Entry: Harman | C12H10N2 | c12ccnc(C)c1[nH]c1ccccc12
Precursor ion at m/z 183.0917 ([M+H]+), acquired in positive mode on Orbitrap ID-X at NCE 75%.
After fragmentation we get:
#Mass Intensity
115.0542 100
183.0916 10
168.0682 10
182.0838 6
142.0651 4
141.0573 4
140.0494 3
181.0759 3
